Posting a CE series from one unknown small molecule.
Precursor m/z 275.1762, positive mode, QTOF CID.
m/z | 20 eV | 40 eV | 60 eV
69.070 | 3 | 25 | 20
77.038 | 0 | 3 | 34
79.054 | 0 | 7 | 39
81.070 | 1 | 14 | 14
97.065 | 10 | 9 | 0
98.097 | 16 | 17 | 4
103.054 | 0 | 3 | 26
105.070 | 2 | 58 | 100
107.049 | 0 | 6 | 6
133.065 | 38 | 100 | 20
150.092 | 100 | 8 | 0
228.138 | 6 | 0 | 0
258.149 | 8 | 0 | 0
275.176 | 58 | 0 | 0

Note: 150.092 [C9H12NO+] is the top peak at low CE, replaced by 105.070 [C8H9+] once the energy is high.
Precursor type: [M+H]+. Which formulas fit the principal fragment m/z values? 150.092 C9H12NO+; 133.065 C9H9O+; 105.070 C8H9+; 103.054 C8H7+; 98.097 C6H12N+; 97.065 C6H9O+; 81.070 C6H9+; 79.054 C6H7+. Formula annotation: C16H22N2O2. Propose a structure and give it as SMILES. O=C(NC1COc2ccccc2C1)C1(CN)CCCC1.
